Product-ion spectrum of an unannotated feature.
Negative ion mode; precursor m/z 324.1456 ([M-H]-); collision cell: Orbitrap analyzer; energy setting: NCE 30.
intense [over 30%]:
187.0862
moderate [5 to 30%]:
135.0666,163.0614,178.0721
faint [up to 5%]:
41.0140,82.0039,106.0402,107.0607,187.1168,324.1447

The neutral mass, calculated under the [M-H]- assumption, is 324.1456 + 1.0073 = 325.1529 Da.
15 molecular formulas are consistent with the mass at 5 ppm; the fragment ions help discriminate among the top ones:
C17H19N5O2 -3.1 ppm, 99%
C9H21ClFN9O -4.0 ppm, 61%
C10H24N5O5P +4.2 ppm, 61%
The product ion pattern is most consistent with C17H19N5O2 (mass error -3.1 ppm, RDBE 11).
Observed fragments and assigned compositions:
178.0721 C7H8N5O-, loss of C10H10O
163.0614 C7H7N4O-, loss of C10H11NO
135.0666 C6H7N4-, loss of C11H11NO2
Cleavage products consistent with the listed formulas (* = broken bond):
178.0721 *Nc1nnc(-c2cc(C)nn2C)o1
163.0614 *c1nnc(-c2cc(C)nn2C)o1
The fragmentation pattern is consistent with Cc1cc(-c2nnc(NC(=O)Cc3ccc(C)c(C)c3)o2)n(C)n1, formula C17H19N5O2.
Similar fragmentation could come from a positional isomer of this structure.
